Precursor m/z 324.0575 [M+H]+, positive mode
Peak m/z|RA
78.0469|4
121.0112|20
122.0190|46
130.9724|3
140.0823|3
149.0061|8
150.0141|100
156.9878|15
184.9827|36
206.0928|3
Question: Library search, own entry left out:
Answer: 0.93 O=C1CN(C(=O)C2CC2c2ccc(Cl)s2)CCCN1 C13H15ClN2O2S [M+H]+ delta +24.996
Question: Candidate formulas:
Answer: C9H9ClF3N7O (-2.2 ppm), C14H14ClN3O2S (+2.2 ppm), C11H12ClF6NO (-2.9 ppm), C9H14N3O8P (-5.0 ppm), C11H12ClF2N3O4 (+5.5 ppm); 87 CHNOPSFCl formulas within 10 ppm
Question: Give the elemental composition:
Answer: C14H14ClN3O2S
Question: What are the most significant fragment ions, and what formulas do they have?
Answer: 184.9827 C8H6ClOS+, 122.0190 C7H6S+, 121.0112 C7H5S+
Question: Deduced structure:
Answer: O=C(NCc1nc(C2CC2)no1)C1CC1c1ccc(Cl)s1
Question: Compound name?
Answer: (1R,2R)-2-(5-chlorothiophen-2-yl)-N-[(3-cyclopropyl-1,2,4-oxadiazol-5-yl)methyl]cyclopropane-1-carboxamide
Question: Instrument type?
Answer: Bruker timsTOF Pro 2
Question: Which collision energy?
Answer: 20/40/60 eV combined
Question: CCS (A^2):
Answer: 181.2
